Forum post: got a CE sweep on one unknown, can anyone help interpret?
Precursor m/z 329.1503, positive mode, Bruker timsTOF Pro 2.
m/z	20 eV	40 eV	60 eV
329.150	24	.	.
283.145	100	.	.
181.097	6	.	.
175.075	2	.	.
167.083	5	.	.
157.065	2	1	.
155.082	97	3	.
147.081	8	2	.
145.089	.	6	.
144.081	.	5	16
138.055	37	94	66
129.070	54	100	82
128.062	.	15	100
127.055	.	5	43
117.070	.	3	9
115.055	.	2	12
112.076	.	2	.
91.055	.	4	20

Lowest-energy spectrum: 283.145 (C17H19N2O2+) on top. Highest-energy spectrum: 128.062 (C10H8+) on top.
{"adduct": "[M+H]+", "fragments": "283.145 C17H19N2O2+, 155.082 C7H11N2O2+, 144.081 C10H10N+, 138.055 C7H8NO2+, 129.070 C10H9+, 128.062 C10H8+, 127.055 C10H7+, 115.055 C9H7+", "formula": "C18H20N2O4", "smiles": "CC(C)c1cc(C(=O)N2C(C(=O)O)CCC2c2ccccc2)no1"}
